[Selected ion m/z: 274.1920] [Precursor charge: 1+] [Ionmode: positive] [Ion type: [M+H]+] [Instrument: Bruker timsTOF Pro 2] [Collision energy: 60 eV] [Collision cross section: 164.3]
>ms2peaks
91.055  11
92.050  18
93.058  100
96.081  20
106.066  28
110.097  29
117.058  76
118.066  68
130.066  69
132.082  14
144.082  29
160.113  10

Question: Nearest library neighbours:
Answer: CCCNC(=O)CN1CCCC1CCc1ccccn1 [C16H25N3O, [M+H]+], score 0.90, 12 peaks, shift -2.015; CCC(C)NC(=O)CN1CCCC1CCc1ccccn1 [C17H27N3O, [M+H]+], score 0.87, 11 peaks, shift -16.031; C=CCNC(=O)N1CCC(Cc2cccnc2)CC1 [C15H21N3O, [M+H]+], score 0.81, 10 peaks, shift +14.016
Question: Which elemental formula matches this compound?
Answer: C16H23N3O
Question: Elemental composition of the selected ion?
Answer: C16H24N3O+
Question: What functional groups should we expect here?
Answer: amide, tertiary amine, pyridine, pyrrolidine
Question: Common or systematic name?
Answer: N-cyclopropyl-2-[(2S)-2-[2-(pyridin-2-yl)ethyl]pyrrolidin-1-yl]acetamide
Question: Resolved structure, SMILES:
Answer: O=C(CN1CCCC1CCc1ccccn1)NC1CC1
